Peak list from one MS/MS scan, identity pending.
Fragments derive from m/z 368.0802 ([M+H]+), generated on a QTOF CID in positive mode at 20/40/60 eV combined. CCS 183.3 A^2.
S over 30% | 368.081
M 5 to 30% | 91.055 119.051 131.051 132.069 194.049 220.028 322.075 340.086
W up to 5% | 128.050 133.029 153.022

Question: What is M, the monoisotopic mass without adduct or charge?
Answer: 367.0724
Question: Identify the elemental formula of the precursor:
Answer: C19H15ClN3O3+
Question: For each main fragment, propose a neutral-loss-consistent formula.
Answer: 340.086 C18H15ClN3O2+; 322.075 C18H13ClN3O+; 220.028 C10H7ClN3O+; 194.049 C9H9ClN3+; 131.051 C9H7O+; 128.050 C9H6N+; 119.051 C8H7O+; 91.055 C7H7+
Question: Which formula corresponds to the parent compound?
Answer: C19H14ClN3O3
Question: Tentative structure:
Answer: O=C1OC(C(=O)Nc2ccnn2-c2ccc(Cl)cc2)Cc2ccccc21
